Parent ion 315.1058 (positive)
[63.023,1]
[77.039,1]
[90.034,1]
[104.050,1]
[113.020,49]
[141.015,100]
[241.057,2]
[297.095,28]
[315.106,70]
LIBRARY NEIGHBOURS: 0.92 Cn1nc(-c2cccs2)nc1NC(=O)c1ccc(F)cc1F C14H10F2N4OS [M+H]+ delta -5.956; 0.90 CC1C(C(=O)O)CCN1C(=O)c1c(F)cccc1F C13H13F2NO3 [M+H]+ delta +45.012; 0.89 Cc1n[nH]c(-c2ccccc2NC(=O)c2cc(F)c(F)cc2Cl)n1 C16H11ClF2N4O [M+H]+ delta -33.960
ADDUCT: [M+H]+
FORMULA: C16H12F2N4O
SMILES: Cn1cnnc1-c1ccccc1NC(=O)c1cc(F)ccc1F
INSTRUMENT: Bruker timsTOF Pro 2
COLLISION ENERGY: 20/40/60 eV combined
CCS: 167.8
